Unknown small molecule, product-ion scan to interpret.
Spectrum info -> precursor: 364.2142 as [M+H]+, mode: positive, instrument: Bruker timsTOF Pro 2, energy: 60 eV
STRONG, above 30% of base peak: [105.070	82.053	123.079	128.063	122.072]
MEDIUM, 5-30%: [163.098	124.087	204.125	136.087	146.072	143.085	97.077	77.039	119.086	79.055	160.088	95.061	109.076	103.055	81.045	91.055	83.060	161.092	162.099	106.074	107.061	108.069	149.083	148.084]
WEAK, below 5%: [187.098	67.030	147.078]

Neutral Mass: 363.2059
Fragments: 128.063 C10H8+, 124.087 C6H10N3+, 122.072 C6H8N3+, 105.070 C8H9+, 82.053 C4H6N2+
Diagnostic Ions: 77.039 = phenyl
Formula: C21H25N5O
Rdbe: 12
Smiles: n1c(C)cc(-n2nc(C)cc2NC(=O)CCCc2ccc(C)cc2)nc1C
